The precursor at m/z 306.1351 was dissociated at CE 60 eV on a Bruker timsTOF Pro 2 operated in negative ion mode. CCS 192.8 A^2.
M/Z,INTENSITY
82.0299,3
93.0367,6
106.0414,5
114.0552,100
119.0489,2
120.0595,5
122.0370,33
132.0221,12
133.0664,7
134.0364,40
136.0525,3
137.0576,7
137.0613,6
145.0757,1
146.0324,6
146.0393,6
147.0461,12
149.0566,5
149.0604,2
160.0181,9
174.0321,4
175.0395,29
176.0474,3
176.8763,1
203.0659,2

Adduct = [M-H]-
Formula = C16H21NO5
Precursor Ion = C16H20NO5-
Fragments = 175.0395 C10H7O3-; 147.0461 C9H7O2-; 134.0364 C8H6O2-; 122.0370 C7H6O2-; 114.0552 C5H8NO2-
Smiles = C(=O)(CCc1cc(OC)cc(OC)c1)N1CCC(C(=O)O)C1
